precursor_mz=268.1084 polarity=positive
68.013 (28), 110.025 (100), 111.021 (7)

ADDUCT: [M+H]+
CANDIDATE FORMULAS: C15H13N3O2 (+1.3 ppm), C7H14F5N3O2 (+1.9 ppm), C10H16F3N3S (-2.2 ppm); 20 CHNOPSFCl formulas within 10 ppm
FORMULA: C15H13N3O2
FRAGMENTS: 111.021 C9H3+; 110.025 C5H4NO2+; 68.013 C3H2NO+
RDBE: 11
GROUPS: amide, nitrile, benzene ring
SMILES: Cc1ocnc1C(=O)N(c1ccc(C#N)cc1)C1CC1
NAME: N-(4-cyanophenyl)-N-cyclopropyl-5-methyl-1,3-oxazole-4-carboxamide
INSTRUMENT: Bruker timsTOF Pro 2
COLLISION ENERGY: 40 eV
CCS: 164.9
